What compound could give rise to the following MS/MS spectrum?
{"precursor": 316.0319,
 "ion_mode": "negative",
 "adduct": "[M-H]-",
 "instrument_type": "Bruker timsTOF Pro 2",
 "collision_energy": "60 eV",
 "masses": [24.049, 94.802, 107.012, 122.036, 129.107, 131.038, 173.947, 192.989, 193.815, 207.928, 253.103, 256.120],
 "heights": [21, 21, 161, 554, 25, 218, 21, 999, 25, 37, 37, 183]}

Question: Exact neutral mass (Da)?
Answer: 317.0390
Question: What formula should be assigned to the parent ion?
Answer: C15H11ClN3OS-
Question: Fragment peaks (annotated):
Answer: 192.989 C10H6ClS-; 122.036 C5H4N3O-; 107.012 C4HN3O-
Question: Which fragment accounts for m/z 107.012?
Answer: C4HN3O-
Question: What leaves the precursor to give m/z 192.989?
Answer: C5H5N3O
Question: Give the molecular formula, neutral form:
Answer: C15H12ClN3OS
Question: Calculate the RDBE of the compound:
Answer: 11
Question: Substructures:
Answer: amide; benzene ring; thiophene; pyrazole; aryl chloride
Question: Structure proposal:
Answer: Cn1cc(NC(=O)c2ccc(-c3ccc(Cl)cc3)s2)cn1
